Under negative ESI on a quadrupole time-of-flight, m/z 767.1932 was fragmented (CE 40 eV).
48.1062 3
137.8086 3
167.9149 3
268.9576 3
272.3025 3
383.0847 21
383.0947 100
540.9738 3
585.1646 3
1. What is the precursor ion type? [2M-H]-
2. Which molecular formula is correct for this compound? C19H17ClN4O3
3. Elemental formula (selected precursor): C38H33Cl2N8O6-
